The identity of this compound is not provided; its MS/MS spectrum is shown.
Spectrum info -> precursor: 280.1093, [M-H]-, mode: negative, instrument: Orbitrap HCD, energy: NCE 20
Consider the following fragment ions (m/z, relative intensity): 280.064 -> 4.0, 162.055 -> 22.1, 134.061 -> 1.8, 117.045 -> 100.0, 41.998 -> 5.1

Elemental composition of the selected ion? C16H14N3O2-
Major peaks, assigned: 162.055 C9H8NO2-; 117.045 C7H5N2-; 41.998 CNO-
What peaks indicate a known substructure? 41.998 = cyanate
Give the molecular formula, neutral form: C16H15N3O2
In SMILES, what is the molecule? N#Cc1ccc(NC(=O)NCC(O)c2ccccc2)cc1
